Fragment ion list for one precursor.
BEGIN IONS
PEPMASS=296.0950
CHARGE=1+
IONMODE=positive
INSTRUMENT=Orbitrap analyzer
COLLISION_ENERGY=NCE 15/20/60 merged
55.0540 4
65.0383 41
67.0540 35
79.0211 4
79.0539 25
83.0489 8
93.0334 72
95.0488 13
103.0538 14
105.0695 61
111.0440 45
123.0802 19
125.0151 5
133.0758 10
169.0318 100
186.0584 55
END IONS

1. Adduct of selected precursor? [M+H]+
2. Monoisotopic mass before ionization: 295.0878
3. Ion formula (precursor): C14H18NO4S+
4. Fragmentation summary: 186.0584 C8H12NO2S+, 169.0318 C8H9O2S+, 111.0440 C6H7O2+, 105.0695 C8H9+, 93.0334 C6H5O+
5. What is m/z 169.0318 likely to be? C8H9O2S+
6. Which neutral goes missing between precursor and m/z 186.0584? C6H6O2
7. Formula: C14H17NO4S
8. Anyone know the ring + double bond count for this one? 7
9. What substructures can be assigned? carboxylic acid, sulfonamide, benzene ring
10. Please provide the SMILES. Cc1ccc(S(=O)(=O)NC2C=CC(C(=O)O)C2)cc1C
